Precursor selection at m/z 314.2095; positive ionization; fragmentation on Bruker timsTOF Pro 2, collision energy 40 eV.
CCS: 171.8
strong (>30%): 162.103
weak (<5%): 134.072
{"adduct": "[M+H]+", "formula": "C16H23N7", "name": "2-methyl-N-{[2-(pyrrolidin-1-yl)pyrimidin-5-yl]methyl}-5H,6H,7H,8H-[1,2,4]triazolo[1,5-a]pyridin-6-amine", "smiles": "Cc1nc2n(n1)CC(NCc1cnc(N3CCCC3)nc1)CC2"}
